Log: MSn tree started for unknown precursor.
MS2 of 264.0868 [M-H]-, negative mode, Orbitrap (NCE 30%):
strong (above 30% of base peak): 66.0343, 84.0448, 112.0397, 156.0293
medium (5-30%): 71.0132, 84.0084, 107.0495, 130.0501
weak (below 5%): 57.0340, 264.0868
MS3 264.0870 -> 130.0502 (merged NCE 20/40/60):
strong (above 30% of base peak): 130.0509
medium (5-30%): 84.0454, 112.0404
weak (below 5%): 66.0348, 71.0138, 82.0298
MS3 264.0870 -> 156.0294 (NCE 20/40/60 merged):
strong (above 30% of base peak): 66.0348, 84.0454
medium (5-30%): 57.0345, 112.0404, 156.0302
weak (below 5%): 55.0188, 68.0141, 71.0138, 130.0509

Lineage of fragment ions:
C13H14NO5- -(C8H6O2)-> C5H8NO3-
C13H14NO5- -(C7H8O)-> C6H6NO4-
formula: C13H15NO5
class: Organic acids and derivatives / Carboxylic acids and derivatives
smiles: O=C(O)C1CC(O)CN1C(=O)OCc1ccccc1
